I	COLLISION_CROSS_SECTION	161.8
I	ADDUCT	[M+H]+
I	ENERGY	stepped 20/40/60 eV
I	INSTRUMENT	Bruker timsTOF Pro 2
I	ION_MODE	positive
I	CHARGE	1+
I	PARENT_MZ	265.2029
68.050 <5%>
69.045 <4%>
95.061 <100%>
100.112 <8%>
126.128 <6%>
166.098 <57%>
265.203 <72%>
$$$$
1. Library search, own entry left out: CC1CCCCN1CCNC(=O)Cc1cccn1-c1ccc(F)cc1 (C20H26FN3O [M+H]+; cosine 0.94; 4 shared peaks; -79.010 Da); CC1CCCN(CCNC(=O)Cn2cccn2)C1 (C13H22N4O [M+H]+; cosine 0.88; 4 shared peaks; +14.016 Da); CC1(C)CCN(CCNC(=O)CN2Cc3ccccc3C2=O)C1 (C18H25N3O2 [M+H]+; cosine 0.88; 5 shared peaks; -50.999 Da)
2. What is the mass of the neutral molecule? 264.1950
3. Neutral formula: C14H24N4O
4. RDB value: 5
5. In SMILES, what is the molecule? CC1CCCN(CCNC(=O)C(C)n2cccn2)C1
